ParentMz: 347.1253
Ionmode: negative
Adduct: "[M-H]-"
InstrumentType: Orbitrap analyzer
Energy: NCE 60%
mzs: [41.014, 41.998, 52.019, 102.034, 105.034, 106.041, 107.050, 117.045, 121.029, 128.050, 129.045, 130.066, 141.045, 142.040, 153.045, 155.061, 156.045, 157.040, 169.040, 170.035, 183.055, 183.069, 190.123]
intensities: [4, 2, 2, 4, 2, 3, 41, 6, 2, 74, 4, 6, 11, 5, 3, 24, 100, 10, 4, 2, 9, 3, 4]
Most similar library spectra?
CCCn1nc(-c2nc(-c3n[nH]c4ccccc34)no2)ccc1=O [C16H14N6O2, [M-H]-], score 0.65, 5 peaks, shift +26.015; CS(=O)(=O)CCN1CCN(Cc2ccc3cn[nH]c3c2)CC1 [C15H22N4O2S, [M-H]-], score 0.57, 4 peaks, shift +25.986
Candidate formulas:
C15H22F2N2O3S (+1.9 ppm), C18H16N6O2 (-2.6 ppm), C15H25FN2O2S2 (-4.5 ppm); 42 CHNOPSFCl formulas within 5 ppm
Molecular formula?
C18H16N6O2
Formula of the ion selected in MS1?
C18H15N6O2-
Fragment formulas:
156.045 C10H6NO-; 128.050 C9H6N-; 107.050 C7H7O-
What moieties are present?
ester, benzene ring, pyridine
Compound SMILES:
CC1=C(C(=O)OCc2ccccc2)C(c2ccccn2)n2nnnc2N1
